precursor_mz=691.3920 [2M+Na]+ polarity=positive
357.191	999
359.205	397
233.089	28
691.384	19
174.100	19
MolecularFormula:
C17H26N4O3
Formula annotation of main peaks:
357.191 C17H26N4NaO3+
Structural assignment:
CC1Cc2c(C(=O)N(C)C3(C(N)=O)CCCC3)nn(C)c2C(C)O1
Compound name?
rac-(5R,7S)-N-(1-carbamoylcyclopentyl)-N,1,5,7-tetramethyl-1H,4H,5H,7H-pyrano[3,4-c]pyrazole-3-carboxamide
Which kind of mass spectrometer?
Bruker timsTOF Pro 2
Collision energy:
20/40/60 eV combined
CCS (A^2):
261.1
